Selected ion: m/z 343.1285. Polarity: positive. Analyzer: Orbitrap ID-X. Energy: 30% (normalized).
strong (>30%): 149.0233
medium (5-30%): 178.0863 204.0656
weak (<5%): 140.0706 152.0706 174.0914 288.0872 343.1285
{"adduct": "[M+H]+", "formula": "C18H18N2O5", "groups": "amide; benzene ring; pyridine", "smiles": "Cc1cc(OC2CN(C(=O)c3ccc4c(c3)OCO4)C2)cc(=O)n1C"}
